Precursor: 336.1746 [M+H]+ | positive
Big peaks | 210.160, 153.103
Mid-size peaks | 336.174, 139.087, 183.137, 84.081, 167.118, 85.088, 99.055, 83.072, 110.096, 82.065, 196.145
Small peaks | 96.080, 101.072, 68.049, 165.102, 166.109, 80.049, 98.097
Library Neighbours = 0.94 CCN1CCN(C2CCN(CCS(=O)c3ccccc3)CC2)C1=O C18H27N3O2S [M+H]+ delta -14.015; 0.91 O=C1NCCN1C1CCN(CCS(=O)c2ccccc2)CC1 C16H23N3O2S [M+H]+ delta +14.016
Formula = C17H25N3O2S
Fragments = 210.160 C11H20N3O+; 153.103 C8H13N2O+; 139.087 C7H11N2O+
Smiles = c1ccc(S(=O)CCN2CCC(N3CCN(C)C3=O)CC2)cc1
Instrument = Bruker timsTOF Pro 2
Collision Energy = 20/40/60 eV combined
Ccs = 177.4
